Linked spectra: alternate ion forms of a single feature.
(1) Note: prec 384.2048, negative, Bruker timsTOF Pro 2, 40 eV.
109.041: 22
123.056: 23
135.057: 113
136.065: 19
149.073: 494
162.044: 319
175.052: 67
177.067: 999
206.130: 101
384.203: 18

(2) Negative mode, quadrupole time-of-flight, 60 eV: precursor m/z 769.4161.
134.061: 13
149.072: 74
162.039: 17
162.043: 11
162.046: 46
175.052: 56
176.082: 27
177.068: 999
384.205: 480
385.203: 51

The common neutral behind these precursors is 385.2121 from 384.2048 as [M-H]-, 385.2117 from 769.4161 as [2M-H]-.
- What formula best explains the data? C20H27N5O3
- Peak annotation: from the [2M-H]- precursor, 384.205 C20H26N5O3-, 177.068 C9H9N2O2-, 175.052 C9H7N2O2-, 149.072 C8H9N2O-
- Any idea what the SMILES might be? CCOc1cccc(N2CCN(C(=O)CCc3c(C)nc(C)[nH]c3=O)CC2)n1
